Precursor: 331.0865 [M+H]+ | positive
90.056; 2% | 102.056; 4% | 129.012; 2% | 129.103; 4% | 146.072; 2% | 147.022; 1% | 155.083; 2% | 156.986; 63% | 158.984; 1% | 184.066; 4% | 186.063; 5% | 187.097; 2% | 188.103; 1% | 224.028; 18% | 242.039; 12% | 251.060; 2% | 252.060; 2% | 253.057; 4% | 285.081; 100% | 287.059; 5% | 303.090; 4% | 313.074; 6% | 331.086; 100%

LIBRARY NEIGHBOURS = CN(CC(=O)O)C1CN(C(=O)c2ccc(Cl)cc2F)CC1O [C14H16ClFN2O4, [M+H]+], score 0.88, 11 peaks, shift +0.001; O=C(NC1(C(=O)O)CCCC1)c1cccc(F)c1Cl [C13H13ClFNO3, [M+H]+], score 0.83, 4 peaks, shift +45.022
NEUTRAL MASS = 330.0783
FORMULA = C14H16ClFN2O4
PRECURSOR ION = C14H17ClFN2O4+
SMILES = c1ccc(F)c(Cl)c1C(=O)N1CC(O)C(N(C)CC(=O)O)C1
INSTRUMENT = Bruker timsTOF Pro 2
COLLISION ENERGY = 20 eV
CCS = 170.8
